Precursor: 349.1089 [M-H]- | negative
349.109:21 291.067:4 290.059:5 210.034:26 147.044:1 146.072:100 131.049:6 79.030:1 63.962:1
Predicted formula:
C14H18N6O3S
Which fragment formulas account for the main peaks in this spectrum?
210.034 C8H8N3O2S-, 146.072 C8H8N3-, 131.049 C7H5N3-
How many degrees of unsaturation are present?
9
SMILES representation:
COCCn1cc(NS(=O)(=O)c2cnc3c(c2)c(C)nn3C)cn1
MS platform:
Orbitrap ID-X, MSn scans merged into one pseudo-MS2
Energy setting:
stepped or merged NCE 20/40/45/60
